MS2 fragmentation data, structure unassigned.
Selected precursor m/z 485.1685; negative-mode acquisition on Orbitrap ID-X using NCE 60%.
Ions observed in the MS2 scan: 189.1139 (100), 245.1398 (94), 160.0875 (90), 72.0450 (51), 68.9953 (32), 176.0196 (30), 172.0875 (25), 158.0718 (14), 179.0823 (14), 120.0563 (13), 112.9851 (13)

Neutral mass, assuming [M+Cl]-: 485.1685 - 34.9694 = 450.1991 Da.
Mass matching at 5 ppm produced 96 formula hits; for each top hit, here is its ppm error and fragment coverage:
C21H25F3N6O2 0.0 ppm, 100%
C16H31FN8O2S2 -1.0 ppm, 93%
C19H30N8OS2 +1.6 ppm, 93%
Under C21H25F3N6O2, m/z 68.9953 reads as CF3-; under C19H30N8OS2 it has no valid formula.
Assigned: C21H25F3N6O2; ppm error 0.0; rings + double bonds 11.
Interpreting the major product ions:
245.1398 C13H17N4O-, loss of C8H8ClF3N2O
189.1139 C10H13N4-, loss of C11H12ClF3N2O2
172.0875 C10H10N3-, loss of C11H15ClF3N3O2
160.0875 C9H10N3-, loss of C12H15ClF3N3O2
158.0718 C9H8N3-, loss of C12H17ClF3N3O2
120.0563 C6H6N3-, loss of C15H19ClF3N3O2
72.0450 C3H6NO-, loss of C18H19ClF3N5O
68.9953 CF3-, loss of C20H25ClN6O2
On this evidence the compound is Leniolisib (C21H25F3N6O2), SMILES CCC(=O)N1CCC(Nc2ncnc3c2CN(c2cnc(OC)c(C(F)(F)F)c2)CC3)C1.
